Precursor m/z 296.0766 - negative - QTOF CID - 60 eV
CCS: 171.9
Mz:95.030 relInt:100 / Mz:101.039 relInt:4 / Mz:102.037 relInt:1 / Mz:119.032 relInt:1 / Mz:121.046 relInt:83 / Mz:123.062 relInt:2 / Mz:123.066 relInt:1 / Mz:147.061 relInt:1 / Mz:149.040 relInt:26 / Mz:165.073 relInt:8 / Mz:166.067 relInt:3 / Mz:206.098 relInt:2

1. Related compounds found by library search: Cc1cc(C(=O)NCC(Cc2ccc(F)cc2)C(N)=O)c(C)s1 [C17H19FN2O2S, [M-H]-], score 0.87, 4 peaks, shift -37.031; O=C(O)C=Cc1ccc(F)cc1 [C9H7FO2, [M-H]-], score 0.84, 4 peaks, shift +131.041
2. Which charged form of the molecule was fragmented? [M-H]-
3. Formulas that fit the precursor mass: C14H16FNO3S (+1.3 ppm), C11H15ClF3N3O (-5.7 ppm), C9H19N3O4S2 (+7.3 ppm); 38 CHNOPSFCl formulas within 10 ppm
4. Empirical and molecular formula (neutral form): C14H16FNO3S
5. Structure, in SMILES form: O=C(CCc1ccc(F)cc1)NC1(C(=O)O)CCSC1
